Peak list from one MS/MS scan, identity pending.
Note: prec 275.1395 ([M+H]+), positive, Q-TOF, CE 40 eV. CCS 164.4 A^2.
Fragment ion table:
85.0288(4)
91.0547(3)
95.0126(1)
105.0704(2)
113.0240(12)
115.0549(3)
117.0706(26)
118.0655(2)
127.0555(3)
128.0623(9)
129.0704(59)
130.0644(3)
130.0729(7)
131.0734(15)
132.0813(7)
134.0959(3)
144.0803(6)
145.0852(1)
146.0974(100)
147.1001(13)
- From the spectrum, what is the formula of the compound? C15H18N2O3
- Annotation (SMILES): NCC1c2ccccc2CCN1C(=O)C1CC1C(=O)O
